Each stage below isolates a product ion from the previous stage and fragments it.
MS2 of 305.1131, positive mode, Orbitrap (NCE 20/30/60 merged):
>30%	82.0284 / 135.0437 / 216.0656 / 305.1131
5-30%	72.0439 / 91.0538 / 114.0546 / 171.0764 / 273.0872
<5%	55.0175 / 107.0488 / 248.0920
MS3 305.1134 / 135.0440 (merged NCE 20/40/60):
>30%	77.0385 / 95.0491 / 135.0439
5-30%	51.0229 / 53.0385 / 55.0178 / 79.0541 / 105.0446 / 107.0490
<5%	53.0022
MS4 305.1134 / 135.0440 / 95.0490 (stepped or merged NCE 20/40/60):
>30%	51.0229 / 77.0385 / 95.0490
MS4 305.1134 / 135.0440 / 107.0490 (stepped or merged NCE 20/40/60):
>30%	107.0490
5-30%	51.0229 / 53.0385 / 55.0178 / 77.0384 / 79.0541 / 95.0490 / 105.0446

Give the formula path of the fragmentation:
C15H17N2O5+, minus C7H10N2O3 gives C8H7O2+, minus C2O gives C6H7O+
C15H17N2O5+, minus C7H10N2O3 gives C8H7O2+, minus CO gives C7H7O+
Ionization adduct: [M+H]+. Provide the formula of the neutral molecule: C15H16N2O5. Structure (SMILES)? COC(=O)c1cc(C)ccc1Oc1cc(=O)n(C)c(=O)n1C.
